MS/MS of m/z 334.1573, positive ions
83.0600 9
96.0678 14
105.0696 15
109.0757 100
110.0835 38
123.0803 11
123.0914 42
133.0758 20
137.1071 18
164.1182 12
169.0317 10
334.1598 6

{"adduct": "[M+H]+", "neutral_mass": "333.1511", "formula": "C17H23N3O2S", "groups": "sulfonamide, benzene ring, piperidine, imidazole", "smiles": "Cc1ccc(S(=O)(=O)N2CCC(c3cncn3C)CC2)cc1C", "instrument": "Orbitrap ID-X", "collision_energy": "NCE 60%"}
